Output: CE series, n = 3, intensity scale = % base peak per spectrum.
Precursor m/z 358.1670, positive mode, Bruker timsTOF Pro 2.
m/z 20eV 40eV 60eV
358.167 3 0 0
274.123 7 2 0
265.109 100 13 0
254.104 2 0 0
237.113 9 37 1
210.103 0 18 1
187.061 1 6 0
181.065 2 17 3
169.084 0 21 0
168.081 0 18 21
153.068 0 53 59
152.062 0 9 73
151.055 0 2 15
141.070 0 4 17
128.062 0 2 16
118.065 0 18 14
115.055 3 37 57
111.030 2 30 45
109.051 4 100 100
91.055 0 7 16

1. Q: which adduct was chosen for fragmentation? [M+H]+
2. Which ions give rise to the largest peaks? 265.109 C15H13N4O+, 237.113 C14H13N4+, 181.065 C13H9O+, 168.081 C12H10N+, 152.062 C12H8+, 151.055 C12H7+, 118.065 C8H8N+, 115.055 C9H7+
3. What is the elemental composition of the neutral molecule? C21H19N5O
4. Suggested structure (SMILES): CC1=C(C(=O)Nc2ccccc2)C(C=Cc2ccccc2)n2ncnc2N1
